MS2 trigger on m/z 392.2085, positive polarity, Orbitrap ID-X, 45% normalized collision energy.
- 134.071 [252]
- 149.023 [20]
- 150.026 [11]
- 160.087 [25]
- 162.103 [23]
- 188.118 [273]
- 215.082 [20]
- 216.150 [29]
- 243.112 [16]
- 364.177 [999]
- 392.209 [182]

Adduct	[M+H]+
Candidate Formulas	C11H30FN7O5S (-0.2 ppm), C22H25N5O2 (+1.0 ppm), C19H26FN5O3 (-1.9 ppm); 34 CHNOPSFCl formulas within 5 ppm
Formula	C22H25N5O2
Fragments	364.177 C20H22N5O2+, 188.118 C11H14N3+, 134.071 C7H8N3+
Smiles	O=C1CN(C2CCN(c3cc(C4CCC4)ncn3)CC2)C(=O)N1c1ccccc1
Name	1-[1-(6-cyclobutylpyrimidin-4-yl)piperidin-4-yl]-3-phenylimidazolidine-2,4-dione
